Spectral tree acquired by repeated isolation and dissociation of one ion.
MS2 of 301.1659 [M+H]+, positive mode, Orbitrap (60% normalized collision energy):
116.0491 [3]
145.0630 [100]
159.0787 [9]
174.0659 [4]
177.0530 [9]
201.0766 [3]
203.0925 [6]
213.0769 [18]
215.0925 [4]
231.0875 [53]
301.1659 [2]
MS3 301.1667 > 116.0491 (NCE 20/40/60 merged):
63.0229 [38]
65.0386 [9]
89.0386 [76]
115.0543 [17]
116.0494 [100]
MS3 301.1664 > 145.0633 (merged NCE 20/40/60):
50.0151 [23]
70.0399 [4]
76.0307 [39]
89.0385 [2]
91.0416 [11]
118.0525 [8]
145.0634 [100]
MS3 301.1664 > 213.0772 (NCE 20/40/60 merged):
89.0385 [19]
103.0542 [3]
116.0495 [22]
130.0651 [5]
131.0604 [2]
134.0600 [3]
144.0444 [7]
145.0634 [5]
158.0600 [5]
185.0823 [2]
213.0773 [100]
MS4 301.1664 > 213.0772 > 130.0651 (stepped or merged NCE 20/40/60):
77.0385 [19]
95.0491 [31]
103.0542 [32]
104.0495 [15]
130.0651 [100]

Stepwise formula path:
C16H21N4O2+ -(C8H15N3O2)-> C8H6N+
C16H21N4O2+ -(C8H14NO2)-> C8H7N3+
C16H21N4O2+ -(C5H12O)-> C11H9N4O+ -(C2HN3O)-> C9H8N+
Q: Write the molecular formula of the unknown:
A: C16H20N4O2
Q: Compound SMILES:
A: CCC1(C)COCCN1C(=O)c1ccc(-n2cnnc2)cc1
